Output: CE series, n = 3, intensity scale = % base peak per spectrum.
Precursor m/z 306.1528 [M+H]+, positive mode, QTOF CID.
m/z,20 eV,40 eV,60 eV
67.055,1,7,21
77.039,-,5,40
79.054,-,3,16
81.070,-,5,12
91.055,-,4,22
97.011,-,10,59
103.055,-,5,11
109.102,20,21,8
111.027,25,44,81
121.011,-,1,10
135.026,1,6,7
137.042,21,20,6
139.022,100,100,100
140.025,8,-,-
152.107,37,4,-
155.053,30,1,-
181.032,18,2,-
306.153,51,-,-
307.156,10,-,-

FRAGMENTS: 181.032 C9H9O2S+, 155.053 C8H11OS+, 152.107 C9H14NO+, 139.022 C7H7OS+, 137.042 C8H9S+, 111.027 C6H7S+, 109.102 C8H13+, 97.011 C5H5S+
FORMULA: C17H23NO2S
SMILES: O=C(CC1OCCc2ccsc21)NCC1CCCC2CC12
NAME: N-({bicyclo[4.1.0]heptan-2-yl}methyl)-2-{4H,5H,7H-thieno[2,3-c]pyran-7-yl}acetamide
